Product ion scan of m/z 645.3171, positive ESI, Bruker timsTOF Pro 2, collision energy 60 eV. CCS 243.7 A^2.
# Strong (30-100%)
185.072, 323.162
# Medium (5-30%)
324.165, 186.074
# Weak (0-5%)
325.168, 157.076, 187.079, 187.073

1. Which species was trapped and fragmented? [2M+H]+
2. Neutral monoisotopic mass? 322.1542
3. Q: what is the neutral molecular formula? C17H18N6O
4. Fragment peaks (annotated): 323.162 C17H19N6O+, 185.072 C11H9N2O+
5. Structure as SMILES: Cc1nnc2n1CCN(C(=O)c1ccc(-n3nccc3C)cc1)C2
6. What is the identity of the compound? 5-methyl-1-(4-{3-methyl-5H,6H,7H,8H-[1,2,4]triazolo[4,3-a]pyrazine-7-carbonyl}phenyl)-1H-pyrazole
